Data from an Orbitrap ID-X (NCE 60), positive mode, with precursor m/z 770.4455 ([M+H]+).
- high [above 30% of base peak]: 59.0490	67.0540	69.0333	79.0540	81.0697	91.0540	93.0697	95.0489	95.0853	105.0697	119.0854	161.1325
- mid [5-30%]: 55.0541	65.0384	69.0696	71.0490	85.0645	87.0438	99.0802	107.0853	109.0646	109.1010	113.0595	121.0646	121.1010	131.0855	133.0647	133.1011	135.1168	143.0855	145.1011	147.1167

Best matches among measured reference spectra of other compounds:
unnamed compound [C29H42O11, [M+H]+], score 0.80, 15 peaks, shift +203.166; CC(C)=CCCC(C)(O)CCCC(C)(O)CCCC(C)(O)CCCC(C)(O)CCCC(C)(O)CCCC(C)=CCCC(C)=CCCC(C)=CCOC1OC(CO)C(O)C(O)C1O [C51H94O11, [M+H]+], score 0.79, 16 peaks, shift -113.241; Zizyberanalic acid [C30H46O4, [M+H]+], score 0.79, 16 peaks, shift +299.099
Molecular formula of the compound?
C43H63NO11
Identify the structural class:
Milbemycins
Groups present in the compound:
lactone; alcohol; methoxy
Propose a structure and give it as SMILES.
COC1CC(OC2C(C)=CCC3CC(CC4(CCC(C)C(C5CCCCC5)O4)O3)OC(=O)C3C=C(C)C(=NO)C4OCC(=CC=CC2C)C34O)OC(C)C1O
Q: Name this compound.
selamectin
